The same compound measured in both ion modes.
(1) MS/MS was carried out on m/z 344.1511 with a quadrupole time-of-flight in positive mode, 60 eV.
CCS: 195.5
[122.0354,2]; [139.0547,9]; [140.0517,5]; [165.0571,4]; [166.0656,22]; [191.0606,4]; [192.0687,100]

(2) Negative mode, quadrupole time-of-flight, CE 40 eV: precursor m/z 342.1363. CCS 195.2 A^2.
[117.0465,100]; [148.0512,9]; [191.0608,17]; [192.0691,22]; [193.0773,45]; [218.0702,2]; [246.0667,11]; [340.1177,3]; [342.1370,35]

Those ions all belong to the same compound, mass 343.1438 from 344.1511 as [M+H]+; 343.1436 from 342.1363 as [M-H]-.
formula	C20H17N5O
fragments	from the [M-H]- precursor, 193.0773 C13H9N2-; 192.0691 C13H8N2-; 191.0608 C13H7N2-; 148.0512 C7H6N3O-; 117.0465 C7H5N2-
smiles	N#Cc1ccc(Nc2cccc(C(=O)Nc3cc4n(n3)CCC4)c2)cc1
